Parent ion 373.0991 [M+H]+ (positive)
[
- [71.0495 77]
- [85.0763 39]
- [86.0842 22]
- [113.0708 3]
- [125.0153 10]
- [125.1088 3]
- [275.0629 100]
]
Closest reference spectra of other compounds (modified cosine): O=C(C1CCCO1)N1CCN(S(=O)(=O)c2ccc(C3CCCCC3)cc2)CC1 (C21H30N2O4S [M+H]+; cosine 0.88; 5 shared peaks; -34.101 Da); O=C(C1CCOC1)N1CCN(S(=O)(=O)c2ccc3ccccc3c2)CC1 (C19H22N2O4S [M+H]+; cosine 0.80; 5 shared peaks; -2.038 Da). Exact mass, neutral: 372.0911. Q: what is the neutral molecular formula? C16H21ClN2O4S. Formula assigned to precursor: C16H22ClN2O4S+. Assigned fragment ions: 275.0629 C11H16ClN2O2S+; 85.0763 C4H9N2+; 71.0495 C4H7O+. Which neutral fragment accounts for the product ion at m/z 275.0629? C5H6O2. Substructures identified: amide; sulfonamide; benzene ring; piperazine; aryl chloride. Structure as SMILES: Cc1ccc(Cl)cc1S(=O)(=O)N1CCN(C(=O)C2CCCO2)CC1. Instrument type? Bruker timsTOF Pro 2. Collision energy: 40 eV. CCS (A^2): 184.1.
